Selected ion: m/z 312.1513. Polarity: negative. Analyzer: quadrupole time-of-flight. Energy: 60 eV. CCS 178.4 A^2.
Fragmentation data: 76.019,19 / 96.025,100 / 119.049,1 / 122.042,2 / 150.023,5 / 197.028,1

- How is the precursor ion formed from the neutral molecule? [M-H]-
- Neutral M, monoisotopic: 313.1590
- Molecular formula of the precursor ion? C18H19FN3O-
- Assign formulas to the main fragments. 96.025 C5H3FN-, 76.019 C5H2N-
- What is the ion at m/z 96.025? C5H3FN-
- Which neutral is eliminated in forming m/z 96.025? C13H16N2O
- What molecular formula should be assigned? C18H20FN3O
- Count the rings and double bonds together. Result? 10
- Can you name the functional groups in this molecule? urea, benzene ring, pyridine, aryl fluoride
- Give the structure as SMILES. CC(NC(=O)NCC1CC1c1ccccc1)c1cncc(F)c1
